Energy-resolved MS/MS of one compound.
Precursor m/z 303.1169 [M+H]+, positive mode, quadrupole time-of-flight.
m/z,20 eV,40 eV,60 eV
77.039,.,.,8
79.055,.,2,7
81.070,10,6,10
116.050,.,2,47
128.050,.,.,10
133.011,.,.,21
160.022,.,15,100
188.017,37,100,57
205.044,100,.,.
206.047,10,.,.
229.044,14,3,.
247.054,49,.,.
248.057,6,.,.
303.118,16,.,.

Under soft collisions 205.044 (C10H9N2OS+) leads; under hard collisions 160.022 (C9H6NS+) leads.
{"fragments": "247.054 C12H11N2O2S+; 229.044 C12H9N2OS+; 205.044 C10H9N2OS+; 188.017 C10H6NOS+; 160.022 C9H6NS+; 81.070 C6H9+", "formula": "C16H18N2O2S", "name": "N-(5,5-dimethyloxolan-3-yl)-2-phenyl-1,3-thiazole-4-carboxamide", "smiles": "CC1(C)CC(NC(=O)c2csc(-c3ccccc3)n2)CO1"}
